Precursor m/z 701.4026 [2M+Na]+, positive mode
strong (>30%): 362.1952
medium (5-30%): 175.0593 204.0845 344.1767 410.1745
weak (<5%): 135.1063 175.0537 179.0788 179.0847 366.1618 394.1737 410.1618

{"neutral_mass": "339.2059", "formula": "C19H25N5O", "groups": "urea, benzene ring", "smiles": "CCn1cnnc1CNC(=O)N1CC2CCCCC21c1ccccc1", "name": "N-[(4-ethyl-4H-1,2,4-triazol-3-yl)methyl]-6-phenyl-7-azabicyclo[4.2.0]octane-7-carboxamide", "instrument": "Bruker timsTOF Pro 2", "collision_energy": "stepped 20/40/60 eV", "ccs": "264.1"}
